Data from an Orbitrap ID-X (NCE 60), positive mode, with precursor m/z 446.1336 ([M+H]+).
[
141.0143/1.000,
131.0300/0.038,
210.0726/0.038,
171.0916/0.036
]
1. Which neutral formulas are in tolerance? C14H25F2N5O5S2 (-0.4 ppm), C16H24Cl2F3N5O2 (+0.9 ppm), C22H21F2N3O3S (-1.9 ppm), C15H27NO12S (+2.1 ppm), C17H24N3O9P (+2.9 ppm); 129 CHNOPSFCl formulas within 5 ppm
2. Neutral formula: C22H21F2N3O3S
3. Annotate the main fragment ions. 210.0726 C11H10F2NO+; 171.0916 C11H11N2+; 141.0143 C7H3F2O+
4. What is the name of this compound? (3,5-DIFLUOROPHENYL)[4-(4-METHYL-1,1-DIOXIDO-5-PHENYL-3-ISOTHIAZOLYL)-1,4-DIAZEPAN-1-YL]METHANONE
5. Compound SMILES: CC1=C(c2ccccc2)S(=O)(=O)N=C1N1CCCN(C(=O)c2cc(F)cc(F)c2)CC1
